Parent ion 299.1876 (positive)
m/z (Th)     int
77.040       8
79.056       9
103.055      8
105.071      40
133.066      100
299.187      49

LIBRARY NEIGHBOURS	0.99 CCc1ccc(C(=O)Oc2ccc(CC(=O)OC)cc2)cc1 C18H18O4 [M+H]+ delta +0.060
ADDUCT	[M+H]+
CANDIDATE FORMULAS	C17H22N4O (+3.2 ppm), C12H28FN2O3P (-6.2 ppm), C13H28ClFN2O2 (-6.7 ppm); 16 CHNOPSFCl formulas within 10 ppm
FORMULA	C17H22N4O
PRECURSOR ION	C17H23N4O+
SMILES	Cc1ccc(C(=O)N2CCCC(c3nncn3C)C2)c(C)c1
INSTRUMENT	Bruker timsTOF Pro 2
COLLISION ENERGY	stepped 20/40/60 eV
CCS	171.5
